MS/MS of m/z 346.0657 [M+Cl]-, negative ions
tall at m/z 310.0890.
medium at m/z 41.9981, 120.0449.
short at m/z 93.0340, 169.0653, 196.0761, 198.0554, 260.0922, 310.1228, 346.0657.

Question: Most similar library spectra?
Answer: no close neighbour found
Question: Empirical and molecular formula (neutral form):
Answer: C15H15F2NO4
Question: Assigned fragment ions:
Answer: 310.0890 C15H14F2NO4-, 260.0922 C14H14NO4-, 120.0449 C7H6NO-, 41.9981 CNO-
Question: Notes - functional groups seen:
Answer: carboxylic acid; amide; benzene ring
Question: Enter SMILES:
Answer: c1ccc(C(=O)NCC23OCCCC2C3(F)F)cc1C(=O)O
Question: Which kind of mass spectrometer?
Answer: Orbitrap ID-X
Question: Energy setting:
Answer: NCE 15/20/60 merged
